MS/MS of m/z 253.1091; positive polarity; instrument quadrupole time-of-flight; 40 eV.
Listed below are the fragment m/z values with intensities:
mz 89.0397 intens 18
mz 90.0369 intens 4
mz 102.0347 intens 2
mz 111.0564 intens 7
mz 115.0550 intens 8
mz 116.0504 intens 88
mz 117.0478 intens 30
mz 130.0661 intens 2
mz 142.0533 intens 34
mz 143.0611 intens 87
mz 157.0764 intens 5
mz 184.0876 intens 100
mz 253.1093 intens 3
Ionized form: [M+H]+. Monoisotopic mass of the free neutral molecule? 252.1011. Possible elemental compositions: C14H12N4O (+2.8 ppm), C14H20S2 (+4.7 ppm), C9H18FN2O3P (-8.3 ppm); 16 CHNOPSFCl formulas within 10 ppm. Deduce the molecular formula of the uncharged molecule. C14H12N4O. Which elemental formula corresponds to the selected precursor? C14H13N4O+. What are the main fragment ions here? 143.0611 C9H7N2+; 142.0533 C9H6N2+; 111.0564 C5H7N2O+. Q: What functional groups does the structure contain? benzene ring; pyrazole; pyrimidine. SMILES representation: Cc1nccc(Oc2ccc(-n3cccn3)cc2)n1.
